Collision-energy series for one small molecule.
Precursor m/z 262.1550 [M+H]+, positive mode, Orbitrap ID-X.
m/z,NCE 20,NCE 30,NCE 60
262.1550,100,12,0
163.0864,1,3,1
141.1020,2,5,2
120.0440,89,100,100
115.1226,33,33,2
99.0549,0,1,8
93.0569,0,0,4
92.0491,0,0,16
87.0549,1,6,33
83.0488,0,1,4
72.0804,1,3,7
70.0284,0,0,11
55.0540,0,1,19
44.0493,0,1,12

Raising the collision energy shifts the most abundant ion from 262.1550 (C14H20N3O2+) to 120.0440 (C7H6NO+).
{"fragments": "120.0440 C7H6NO+; 115.1226 C6H15N2+; 92.0491 C6H6N+; 87.0549 C3H7N2O+; 70.0284 C3H4NO+; 55.0540 C4H7+; 44.0493 C2H6N+", "formula": "C14H19N3O2", "smiles": "CCCC1C(=O)NCCN1C(=O)Cc1ccncc1"}
